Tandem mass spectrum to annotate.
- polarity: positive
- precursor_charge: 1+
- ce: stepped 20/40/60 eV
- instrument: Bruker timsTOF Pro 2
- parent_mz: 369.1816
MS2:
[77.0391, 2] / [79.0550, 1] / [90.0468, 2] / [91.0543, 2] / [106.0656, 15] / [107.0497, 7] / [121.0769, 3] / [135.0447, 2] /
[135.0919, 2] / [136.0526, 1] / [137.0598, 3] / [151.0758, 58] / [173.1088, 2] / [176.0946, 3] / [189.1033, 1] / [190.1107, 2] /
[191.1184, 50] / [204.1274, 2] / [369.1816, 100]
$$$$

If [M+H]+ is correct, the neutral compound is 369.1816 - 1.0073 = 368.1743 Da.
A 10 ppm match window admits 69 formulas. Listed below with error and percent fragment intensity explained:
C14H24N8O2S +0.1 ppm, 100%
C18H25FN2O5 -1.2 ppm, 100%
C21H24N2O4 +1.9 ppm, 100%
C16H25ClN6O2 +4.3 ppm, 100%
C15H25N6O3P +4.7 ppm, 100%
Tied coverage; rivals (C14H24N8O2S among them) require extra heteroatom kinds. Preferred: C21H24N2O4, +1.9 ppm, RDBE 11.
How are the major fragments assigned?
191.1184 C11H15N2O+, loss of C10H10O3
151.0758 C9H11O2+, loss of C12H14N2O2
107.0497 C7H7O+, loss of C14H18N2O3; hydroxybenzyl
106.0656 C7H8N+, loss of C14H17NO4
Which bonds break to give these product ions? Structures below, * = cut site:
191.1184 *Nc1ccc(N2CCCC2=O)c(C)c1
151.0758 *Cc1ccc(OC)c(OC)c1
106.0656 *Nc1ccc(*)c(C)c1
Structure: COc1ccc(CC(=O)Nc2ccc(N3CCCC3=O)c(C)c2)cc1OC (C21H24N2O4).
